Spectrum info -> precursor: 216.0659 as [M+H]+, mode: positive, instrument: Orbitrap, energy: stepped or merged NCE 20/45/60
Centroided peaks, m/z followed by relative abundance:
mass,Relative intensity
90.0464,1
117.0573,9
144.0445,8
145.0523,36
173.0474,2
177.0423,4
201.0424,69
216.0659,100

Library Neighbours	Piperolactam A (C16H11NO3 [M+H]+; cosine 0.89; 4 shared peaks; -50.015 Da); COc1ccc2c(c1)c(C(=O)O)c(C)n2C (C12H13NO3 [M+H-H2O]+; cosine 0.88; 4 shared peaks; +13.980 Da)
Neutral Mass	215.0582
Formula	C12H9NO3
Neutral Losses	CH3 (a methyl radical) to 201.0424
Rdbe	9
Class	Quinolines and derivatives / Furanoquinolines
Smiles	COc1c2ccoc2nc2c(O)cccc12
Name	Robustine
